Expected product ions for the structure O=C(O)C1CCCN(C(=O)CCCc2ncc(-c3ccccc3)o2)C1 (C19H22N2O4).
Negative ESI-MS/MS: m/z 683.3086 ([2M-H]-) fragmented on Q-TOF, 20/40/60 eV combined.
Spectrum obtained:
strong (>30%): 341.1508 [C19H21N2O4-]
medium (5-30%): 128.0718 [C6H10NO2-]
weak (<5%): 126.0925 [C7H12NO-] 297.1602 [C18H21N2O2-]
CCS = 253.4
